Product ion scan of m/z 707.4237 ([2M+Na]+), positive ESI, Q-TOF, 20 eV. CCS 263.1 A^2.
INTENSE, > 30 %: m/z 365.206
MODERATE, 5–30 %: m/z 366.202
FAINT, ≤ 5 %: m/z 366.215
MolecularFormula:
C18H26N6O
Write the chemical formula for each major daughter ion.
365.206 C18H26N6NaO+
